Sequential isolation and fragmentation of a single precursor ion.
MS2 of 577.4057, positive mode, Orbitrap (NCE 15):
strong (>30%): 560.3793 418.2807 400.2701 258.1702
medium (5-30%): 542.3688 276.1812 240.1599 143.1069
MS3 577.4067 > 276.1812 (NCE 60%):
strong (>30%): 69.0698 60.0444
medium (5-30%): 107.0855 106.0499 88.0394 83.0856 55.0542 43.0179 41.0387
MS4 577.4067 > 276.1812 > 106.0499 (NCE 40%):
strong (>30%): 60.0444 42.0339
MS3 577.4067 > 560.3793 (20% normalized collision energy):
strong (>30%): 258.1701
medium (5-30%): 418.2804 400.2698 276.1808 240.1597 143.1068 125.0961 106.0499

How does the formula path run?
C29H57N2O9+ -(C16H31NO4)-> C13H26NO5+ -(C10H18O2)-> C3H8NO3+
C29H57N2O9+ -(H3N)-> C29H54NO9+
Question: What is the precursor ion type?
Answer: [M+NH4]+
Question: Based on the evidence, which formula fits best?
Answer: C29H53NO9
Question: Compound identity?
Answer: 3-hydroxy-2-[3-[3-(3-hydroxy-6-methylheptanoyl)oxy-6-methylheptanoyl]oxy-8-methylnonanoyl]amino]propanoic acid
Question: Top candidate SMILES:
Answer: CC(C)CCCCC(CC(=O)NC(CO)C(=O)O)OC(=O)CC(CCC(C)C)OC(=O)CC(O)CCC(C)C
